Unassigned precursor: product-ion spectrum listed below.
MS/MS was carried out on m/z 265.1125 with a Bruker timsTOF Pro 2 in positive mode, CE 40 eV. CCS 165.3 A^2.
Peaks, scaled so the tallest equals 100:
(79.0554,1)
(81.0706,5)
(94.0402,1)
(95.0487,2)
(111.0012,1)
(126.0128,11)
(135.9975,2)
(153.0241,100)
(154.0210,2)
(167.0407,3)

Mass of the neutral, [M+H]+ basis: 265.1125 - 1.0073 = 264.1052 Da
Of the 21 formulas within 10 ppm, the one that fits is C12H16N4OS (+2.8 ppm, RDBE 7).
Fragment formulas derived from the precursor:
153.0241 C5H5N4S+, loss of C7H12O
81.0706 C6H9+, loss of C6H8N4OS
Q: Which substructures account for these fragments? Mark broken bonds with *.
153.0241 *Sc1nc2ncncc2[nH]1
81.0706 *C1CCCC(*)C1
Structure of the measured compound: 8-[(3-methoxycyclohexyl)sulfanyl]-7H-purine, C12H16N4OS, COC1CCCC(Sc2nc3ncncc3[nH]2)C1.
